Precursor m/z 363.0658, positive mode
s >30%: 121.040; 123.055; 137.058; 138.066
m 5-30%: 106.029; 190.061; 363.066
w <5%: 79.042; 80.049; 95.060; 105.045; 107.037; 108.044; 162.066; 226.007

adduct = [M+H]+
formula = C16H12ClFN4O3
rdbe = 12
class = Phenylpyrrolidines
smiles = O=C(NNC1CC(=O)N(c2ccc(F)c(Cl)c2)C1=O)c1ccncc1
instrument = Orbitrap ID-X
collision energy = 30% (normalized)
